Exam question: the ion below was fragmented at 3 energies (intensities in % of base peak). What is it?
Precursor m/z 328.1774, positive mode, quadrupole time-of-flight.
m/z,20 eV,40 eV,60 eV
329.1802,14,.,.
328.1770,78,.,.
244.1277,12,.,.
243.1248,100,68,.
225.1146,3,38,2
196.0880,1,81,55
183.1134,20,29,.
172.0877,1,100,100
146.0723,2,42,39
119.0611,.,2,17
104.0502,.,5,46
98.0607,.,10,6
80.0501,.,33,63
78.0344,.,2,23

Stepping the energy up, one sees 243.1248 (C13H15N4O+) lose its lead to 172.0877 (C10H10N3+).
1. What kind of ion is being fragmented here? [M+H]+
2. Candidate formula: C17H21N5O2
3. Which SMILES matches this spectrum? O=C(CN1CC(O)CC1c1n[nH]c(-c2ccccc2)n1)NC1CC1
